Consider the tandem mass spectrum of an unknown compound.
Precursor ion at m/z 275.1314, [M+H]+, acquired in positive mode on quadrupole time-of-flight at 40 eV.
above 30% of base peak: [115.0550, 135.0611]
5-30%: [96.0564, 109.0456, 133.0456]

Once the [M+H]+ adduct is accounted for, M = 275.1314 - 1.0073 = 274.1241 Da.
Taking C14H15FN4O from the 20 candidates at 10 ppm (+4.1 ppm error, RDBE 9).
With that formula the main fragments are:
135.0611 C9H8F+, loss of C5H8N4O
133.0456 C9H6F+, loss of C5H10N4O
109.0456 C7H6F+, loss of C7H10N4O; fluorobenzyl
It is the C14H15FN4O compound drawn as CC(NC(=O)C1(c2ccccc2F)CC1)c1nc[nH]n1.
